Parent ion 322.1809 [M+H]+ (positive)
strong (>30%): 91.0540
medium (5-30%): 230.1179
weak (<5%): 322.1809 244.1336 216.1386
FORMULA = C21H23NO2
SMILES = COc1ccc2c(c1)C(=O)N(Cc1ccccc1)C1CCCCC21
NAME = 5-benzyl-8-methoxy-1,3,4,4a,5,10b-hexahydro-6(2H)-phenanthridinone
INSTRUMENT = Orbitrap ID-X
COLLISION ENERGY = 45% (normalized)
